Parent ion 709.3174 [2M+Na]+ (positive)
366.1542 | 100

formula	C17H21N5O3
instrument	Bruker timsTOF Pro 2
collision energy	40 eV
ccs	265.6
